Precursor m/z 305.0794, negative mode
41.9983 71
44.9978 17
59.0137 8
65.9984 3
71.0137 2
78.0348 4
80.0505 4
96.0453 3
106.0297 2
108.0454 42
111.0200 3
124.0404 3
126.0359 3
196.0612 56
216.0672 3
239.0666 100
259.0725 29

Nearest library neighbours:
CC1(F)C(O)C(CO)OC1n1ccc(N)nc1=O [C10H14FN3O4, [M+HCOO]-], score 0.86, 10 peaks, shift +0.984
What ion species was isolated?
[M+HCOO]-
Candidate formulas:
C10H19ClF2OS (-0.5 ppm), C12H17ClO4 (-1.3 ppm), C10H13FN2O5 (+1.3 ppm), C8H15F3N2O2S (+2.2 ppm), C13H12F4O (-4.7 ppm); 15 CHNOPSFCl formulas within 5 ppm
What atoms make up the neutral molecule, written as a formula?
C10H13FN2O5
Give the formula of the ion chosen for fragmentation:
C11H14FN2O7-
RDBE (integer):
5
State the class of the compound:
Pyrimidine 2-deoxyribonucleosides
What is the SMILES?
CC1(F)C(O)C(CO)OC1n1ccc(=O)[nH]c1=O
Instrument:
Orbitrap ID-X, MSn scans merged into one pseudo-MS2
Which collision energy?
NCE 15/20/40/60 merged
